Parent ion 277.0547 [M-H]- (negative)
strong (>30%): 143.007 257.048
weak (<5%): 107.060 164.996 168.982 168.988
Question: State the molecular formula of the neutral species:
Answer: C14H12ClFN2O
Question: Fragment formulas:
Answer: 257.048 C14H10ClN2O-; 143.007 C7H5ClF-
Question: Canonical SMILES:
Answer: Cc1ncccc1NC(=O)Cc1cccc(Cl)c1F
Question: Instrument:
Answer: Bruker timsTOF Pro 2
Question: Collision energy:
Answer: 20/40/60 eV combined
Question: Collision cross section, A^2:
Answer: 184.5
